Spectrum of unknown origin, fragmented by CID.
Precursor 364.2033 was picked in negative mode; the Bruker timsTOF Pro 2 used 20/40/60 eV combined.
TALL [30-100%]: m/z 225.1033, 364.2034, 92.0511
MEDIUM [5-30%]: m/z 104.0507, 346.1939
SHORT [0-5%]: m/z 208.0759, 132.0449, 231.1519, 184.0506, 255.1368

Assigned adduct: [M-H]-. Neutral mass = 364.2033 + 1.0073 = 365.2106 Da.
33 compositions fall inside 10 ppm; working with C22H27N3O2 (+0.7 ppm; RDBE 11).
Proposed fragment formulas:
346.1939 C22H24N3O-, loss of water (H2O)
225.1033 C14H13N2O-, loss of C8H13NO
208.0759 C14H10NO-, loss of C8H16N2O
104.0507 C7H6N-, loss of C15H20N2O2
92.0511 C6H6N-, loss of C16H20N2O2
Formula C22H27N3O2 - structure O=C(CN1CCCCCC1)Nc1ccccc1C(=O)NCc1ccccc1.
